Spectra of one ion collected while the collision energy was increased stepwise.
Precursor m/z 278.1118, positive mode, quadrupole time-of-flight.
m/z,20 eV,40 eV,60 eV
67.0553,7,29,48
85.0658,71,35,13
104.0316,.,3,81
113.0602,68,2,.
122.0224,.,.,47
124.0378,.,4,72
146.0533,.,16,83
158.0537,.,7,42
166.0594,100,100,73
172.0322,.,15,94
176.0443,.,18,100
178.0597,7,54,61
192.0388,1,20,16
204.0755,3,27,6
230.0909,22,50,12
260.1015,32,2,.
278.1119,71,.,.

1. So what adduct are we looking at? [M+H]+
2. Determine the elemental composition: C11H14F3N3O2
3. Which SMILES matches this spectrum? Cn1nc(NC(=O)C2CCCOC2)cc1C(F)(F)F
4. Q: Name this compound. N-[1-methyl-5-(trifluoromethyl)-1H-pyrazol-3-yl]oxane-3-carboxamide
